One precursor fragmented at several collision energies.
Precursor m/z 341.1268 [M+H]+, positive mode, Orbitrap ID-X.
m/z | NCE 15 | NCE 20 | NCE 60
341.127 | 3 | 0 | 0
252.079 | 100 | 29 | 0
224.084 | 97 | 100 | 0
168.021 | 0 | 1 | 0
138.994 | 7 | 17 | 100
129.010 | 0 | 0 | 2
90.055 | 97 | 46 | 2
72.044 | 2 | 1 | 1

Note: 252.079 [C13H15ClNO2+] is the top peak at low CE, replaced by 138.994 [C7H4ClO+] once the energy is high.
Base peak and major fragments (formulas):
252.079 C13H15ClNO2+, 224.084 C12H15ClNO+, 138.994 C7H4ClO+, 90.055 C3H8NO2+
Formula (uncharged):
C16H21ClN2O4
Connectivity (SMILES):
C(C)(C)CC(NC(=O)c1ccc(Cl)cc1)C(=O)NCCC(=O)O
